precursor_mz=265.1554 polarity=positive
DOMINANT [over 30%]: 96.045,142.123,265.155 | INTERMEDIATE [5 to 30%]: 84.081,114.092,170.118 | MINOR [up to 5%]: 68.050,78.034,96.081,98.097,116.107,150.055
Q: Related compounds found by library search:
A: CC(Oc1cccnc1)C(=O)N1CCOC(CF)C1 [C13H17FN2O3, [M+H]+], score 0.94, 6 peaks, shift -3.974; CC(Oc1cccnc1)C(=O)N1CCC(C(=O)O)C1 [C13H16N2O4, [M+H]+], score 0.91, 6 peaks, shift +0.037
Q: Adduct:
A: [M+H]+
Q: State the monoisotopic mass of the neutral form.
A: 264.1474
Q: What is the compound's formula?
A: C14H20N2O3
Q: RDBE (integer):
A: 6
Q: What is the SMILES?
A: CC1CN(C(=O)C(C)Oc2cccnc2)CC(C)O1
Q: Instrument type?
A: Bruker timsTOF Pro 2
Q: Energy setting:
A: stepped 20/40/60 eV
Q: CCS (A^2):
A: 167.6
